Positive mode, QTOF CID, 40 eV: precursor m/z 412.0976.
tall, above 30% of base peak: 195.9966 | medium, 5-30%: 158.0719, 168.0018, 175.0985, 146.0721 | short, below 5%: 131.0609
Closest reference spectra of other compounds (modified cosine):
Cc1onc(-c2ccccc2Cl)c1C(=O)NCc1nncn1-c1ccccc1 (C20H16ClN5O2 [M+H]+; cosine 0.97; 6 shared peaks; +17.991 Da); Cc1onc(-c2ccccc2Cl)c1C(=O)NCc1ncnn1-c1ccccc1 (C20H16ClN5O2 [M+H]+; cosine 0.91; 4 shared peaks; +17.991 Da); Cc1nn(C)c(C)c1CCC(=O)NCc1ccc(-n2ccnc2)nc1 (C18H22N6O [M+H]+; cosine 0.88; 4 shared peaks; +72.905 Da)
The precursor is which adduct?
[M+H]+
Neutral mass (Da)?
411.0898
Predicted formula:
C20H15ClFN5O2
Rings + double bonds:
15
Structure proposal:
O=C(NCc1nncn1-c1ccccc1)c1c(-c2c(F)cccc2Cl)noc1C
